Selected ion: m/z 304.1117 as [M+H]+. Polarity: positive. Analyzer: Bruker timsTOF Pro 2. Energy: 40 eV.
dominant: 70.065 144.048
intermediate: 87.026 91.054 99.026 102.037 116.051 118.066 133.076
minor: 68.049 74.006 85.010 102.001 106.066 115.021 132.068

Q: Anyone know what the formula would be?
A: C15H17N3O2S
Q: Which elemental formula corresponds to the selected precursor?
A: C15H18N3O2S+
Q: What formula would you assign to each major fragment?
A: 144.048 C6H10NOS+; 133.076 C8H9N2+; 70.065 C4H8N+
Q: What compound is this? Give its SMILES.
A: C=CCNC(=O)CSCc1nc(-c2ccccc2C)no1
